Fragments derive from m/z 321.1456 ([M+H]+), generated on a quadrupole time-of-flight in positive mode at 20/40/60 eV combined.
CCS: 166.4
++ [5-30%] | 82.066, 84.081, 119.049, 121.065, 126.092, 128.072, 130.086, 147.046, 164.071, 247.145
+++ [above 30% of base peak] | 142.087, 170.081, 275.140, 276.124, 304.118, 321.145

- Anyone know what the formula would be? C16H20N2O5
- Structural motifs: carboxylic acid; amide; benzene ring; pyrrolidine
- Enter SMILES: CC1(C(=O)O)CCN(C(=O)COc2ccc(CC(N)=O)cc2)C1
